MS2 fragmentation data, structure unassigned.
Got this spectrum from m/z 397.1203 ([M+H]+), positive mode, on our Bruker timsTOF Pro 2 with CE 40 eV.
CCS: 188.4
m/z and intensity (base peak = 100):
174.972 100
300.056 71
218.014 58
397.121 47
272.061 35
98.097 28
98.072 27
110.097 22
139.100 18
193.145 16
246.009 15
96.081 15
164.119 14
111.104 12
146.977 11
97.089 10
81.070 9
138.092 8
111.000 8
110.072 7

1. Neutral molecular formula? C18H22Cl2N4O2
2. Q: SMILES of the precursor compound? Cc1nc(C)n(CC2CCCN(C(=O)COc3cc(Cl)cc(Cl)c3)C2)n1
